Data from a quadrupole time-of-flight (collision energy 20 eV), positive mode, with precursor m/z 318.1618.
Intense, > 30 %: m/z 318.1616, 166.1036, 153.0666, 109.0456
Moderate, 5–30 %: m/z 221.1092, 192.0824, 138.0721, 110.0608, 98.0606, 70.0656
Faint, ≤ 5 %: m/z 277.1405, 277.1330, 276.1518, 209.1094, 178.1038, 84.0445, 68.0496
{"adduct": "[M+H]+", "formula": "C17H20FN3O2", "smiles": "Cc1noc(C)c1CNC(=O)N(Cc1cccc(F)c1)C1CC1"}
